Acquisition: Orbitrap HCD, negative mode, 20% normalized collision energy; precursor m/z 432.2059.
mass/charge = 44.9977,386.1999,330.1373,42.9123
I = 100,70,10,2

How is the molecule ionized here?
[M+HCOO]-
Top-ranked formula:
C20H26FN5O2
Structural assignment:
CC1(C)CC(NC(=O)N2CCC(Cn3ccnn3)CC2)c2ccc(F)cc2O1
